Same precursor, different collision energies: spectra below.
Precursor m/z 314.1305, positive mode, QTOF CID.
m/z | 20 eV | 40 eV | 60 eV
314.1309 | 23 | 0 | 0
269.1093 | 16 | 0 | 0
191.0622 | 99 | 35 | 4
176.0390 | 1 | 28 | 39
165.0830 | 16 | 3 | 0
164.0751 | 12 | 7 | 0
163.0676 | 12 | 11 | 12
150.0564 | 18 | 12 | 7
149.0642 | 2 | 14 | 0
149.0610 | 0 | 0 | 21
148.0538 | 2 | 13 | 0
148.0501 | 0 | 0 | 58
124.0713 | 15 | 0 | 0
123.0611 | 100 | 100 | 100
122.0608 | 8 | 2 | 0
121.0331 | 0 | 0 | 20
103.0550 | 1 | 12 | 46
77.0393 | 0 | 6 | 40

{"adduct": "[M+H]+", "fragments": "191.0622 C10H8FN2O+, 176.0390 C9H5FN2O+, 165.0830 C9H10FN2+, 164.0751 C9H9FN2+, 163.0676 C9H8FN2+, 148.0501 C7H6N3O+, 123.0611 C8H8F+", "formula": "C17H16FN3O2", "name": "3-{3-[(4-fluoro-2-methylphenyl)methyl]-1,2,4-oxadiazol-5-yl}-4,5,6,7-tetrahydro-1,2-benzoxazole", "smiles": "C(c1noc(-c2noc3c2CCCC3)n1)c1ccc(F)cc1C"}
